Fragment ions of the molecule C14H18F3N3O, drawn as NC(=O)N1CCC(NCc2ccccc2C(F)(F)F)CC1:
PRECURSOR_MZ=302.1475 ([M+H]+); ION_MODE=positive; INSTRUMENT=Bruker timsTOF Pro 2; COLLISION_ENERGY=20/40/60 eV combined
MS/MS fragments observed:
84.081 26 / 109.045 23 / 127.087 13 / 159.042 95 / 285.122 100 / 302.148 33
